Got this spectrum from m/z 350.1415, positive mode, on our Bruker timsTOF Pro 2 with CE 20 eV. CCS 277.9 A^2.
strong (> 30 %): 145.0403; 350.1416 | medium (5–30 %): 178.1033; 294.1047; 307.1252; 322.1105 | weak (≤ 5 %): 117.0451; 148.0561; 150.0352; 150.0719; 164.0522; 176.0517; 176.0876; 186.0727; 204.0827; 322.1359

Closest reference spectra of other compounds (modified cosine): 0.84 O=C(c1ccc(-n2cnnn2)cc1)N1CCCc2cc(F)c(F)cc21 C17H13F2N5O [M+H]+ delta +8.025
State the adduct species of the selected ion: [M+H]+
Formulas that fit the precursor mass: C19H16FN5O (+1.0 ppm), C21H20ClN3 (-1.0 ppm), C11H17F2N7O4 (+9.2 ppm), C13H23N3O6S (+9.9 ppm); 63 CHNOPSFCl formulas within 10 ppm
Molecular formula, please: C19H16FN5O
Main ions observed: 322.1105 C17H13FN5O+; 186.0727 C12H9FN+; 178.1033 C11H13FN+; 176.0876 C11H11FN+; 176.0517 C10H7FNO+
Name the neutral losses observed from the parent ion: C2H4 (ethylene) to 322.1105
Functional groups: amide, benzene ring, aryl fluoride
Annotated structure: O=C(c1ccc(-n2cnnn2)cc1)N1CC2(CCC2)c2c(F)cccc21
